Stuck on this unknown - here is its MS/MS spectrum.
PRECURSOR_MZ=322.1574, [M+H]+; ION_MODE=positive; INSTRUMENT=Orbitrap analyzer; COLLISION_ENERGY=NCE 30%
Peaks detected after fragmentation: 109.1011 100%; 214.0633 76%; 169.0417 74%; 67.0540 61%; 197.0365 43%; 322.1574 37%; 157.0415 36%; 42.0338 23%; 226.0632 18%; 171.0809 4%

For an [M+H]+ ion, the uncharged species has mass 322.1574 - 1.0073 = 321.1501 Da.
formula_candidates=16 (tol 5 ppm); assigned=C18H24ClNO2; error=+1.8 ppm; rdbe=7
Reading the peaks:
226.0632 C11H13ClNO2+, loss of C7H12
214.0633 C10H13ClNO2+, loss of C8H12
197.0365 C10H10ClO2+, loss of C8H15N
169.0417 C9H10ClO+, loss of C9H15NO
157.0415 C8H10ClO+, loss of C10H15NO
109.1011 C8H13+, loss of C10H12ClNO2
67.0540 C5H7+, loss of C13H18ClNO2
42.0338 C2H4N+, loss of C16H21ClO2
Suggested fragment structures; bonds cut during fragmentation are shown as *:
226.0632 *CNC(=O)COc1cc(C)c(Cl)c(C)c1
214.0633 *NC(=O)COc1cc(C)c(Cl)c(C)c1
197.0365 *C(=O)COc1cc(C)c(Cl)c(C)c1
169.0417 *COc1cc(C)c(Cl)c(C)c1
Result: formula C18H24ClNO2, SMILES C(CNC(=O)COc1cc(C)c(Cl)c(C)c1)C1=CCCCC1
